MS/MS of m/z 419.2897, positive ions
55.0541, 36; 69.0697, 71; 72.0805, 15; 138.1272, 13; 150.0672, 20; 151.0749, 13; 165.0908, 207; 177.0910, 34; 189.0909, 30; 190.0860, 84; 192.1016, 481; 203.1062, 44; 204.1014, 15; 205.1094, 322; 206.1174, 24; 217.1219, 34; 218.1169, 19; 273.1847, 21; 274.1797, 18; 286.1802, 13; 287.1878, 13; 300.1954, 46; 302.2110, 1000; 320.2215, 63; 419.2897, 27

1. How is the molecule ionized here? [M+H]+
2. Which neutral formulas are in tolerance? C19H38F4N2O3 (+1.4 ppm), C24H38N2O4 (-1.8 ppm), C15H37F3N8S (+2.4 ppm), C24H44ClFS (-2.9 ppm), C20H34N8O2 (+4.7 ppm); 18 CHNOPSFCl formulas within 5 ppm
3. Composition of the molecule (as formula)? C24H38N2O4
4. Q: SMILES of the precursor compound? COc1cc2c(cc1OC)C1CC(OC(=O)C(N)C(C)C)C(CC(C)C)CN1CC2
5. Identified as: Valbenazine
6. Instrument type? Orbitrap ID-X
7. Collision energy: NCE 45
